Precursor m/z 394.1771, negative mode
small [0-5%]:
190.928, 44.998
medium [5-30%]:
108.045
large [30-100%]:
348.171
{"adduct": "[M+HCOO]-", "candidate_formulas": "C21H23N3O2 (-0.4 ppm), C15H28ClF4NO (-1.9 ppm), C10H25F2N5O6 (+4.6 ppm); 19 CHNOPSFCl formulas within 5 ppm", "formula": "C21H23N3O2", "fragments": "348.171 C21H22N3O2-, 108.045 C6H6NO-", "groups": "amide, benzene ring, pyridine, indole, piperidine", "smiles": "C(Oc1ccnc(C)c1)C1CCN(C(=O)c2cc3ccccc3[nH]2)CC1", "instrument": "Orbitrap ID-X", "collision_energy": "NCE 20%"}
